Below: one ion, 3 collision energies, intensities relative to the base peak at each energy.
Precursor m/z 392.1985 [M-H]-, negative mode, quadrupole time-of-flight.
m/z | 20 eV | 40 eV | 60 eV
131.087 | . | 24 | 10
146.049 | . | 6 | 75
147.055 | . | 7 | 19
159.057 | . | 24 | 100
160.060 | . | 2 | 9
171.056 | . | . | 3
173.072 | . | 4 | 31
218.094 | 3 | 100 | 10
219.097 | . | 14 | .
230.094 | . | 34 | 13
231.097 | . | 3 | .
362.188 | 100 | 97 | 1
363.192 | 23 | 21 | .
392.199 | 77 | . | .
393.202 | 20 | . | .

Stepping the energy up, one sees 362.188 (C22H24N3O2-) lose its lead to 159.057 (C9H7N2O-).
FRAGMENTS: 362.188 C22H24N3O2-, 230.094 C12H12N3O2-, 218.094 C11H12N3O2-, 173.072 C10H9N2O-, 159.057 C9H7N2O-, 146.049 C8H6N2O-, 131.087 C10H11-
FORMULA: C23H27N3O3
SMILES: O=C(CCCc1ccc2[nH]c(=O)[nH]c2c1)N1CCCC(CO)(c2ccccc2)C1
